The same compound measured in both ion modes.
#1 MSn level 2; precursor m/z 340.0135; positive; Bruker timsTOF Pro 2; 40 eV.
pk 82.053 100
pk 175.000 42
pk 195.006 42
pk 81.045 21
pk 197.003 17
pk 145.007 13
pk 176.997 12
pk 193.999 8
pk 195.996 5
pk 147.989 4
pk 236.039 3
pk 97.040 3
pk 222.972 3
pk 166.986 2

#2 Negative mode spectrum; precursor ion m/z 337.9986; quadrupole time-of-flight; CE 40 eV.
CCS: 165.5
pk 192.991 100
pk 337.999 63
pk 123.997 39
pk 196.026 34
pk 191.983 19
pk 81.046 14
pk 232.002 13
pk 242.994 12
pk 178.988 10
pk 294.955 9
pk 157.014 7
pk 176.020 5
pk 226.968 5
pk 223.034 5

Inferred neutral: 339.0062 from 340.0135 as [M+H]+, 339.0059 from 337.9986 as [M-H]-
1. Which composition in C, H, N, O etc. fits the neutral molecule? C11H9ClF3N3O2S
2. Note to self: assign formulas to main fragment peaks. from the [M-H]- precursor, 191.983 C7H2ClF3N-, 178.988 C7H3ClF3-, 81.046 C4H5N2-
3. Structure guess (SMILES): Cn1cc(S(=O)(=O)Nc2ccc(Cl)cc2C(F)(F)F)cn1
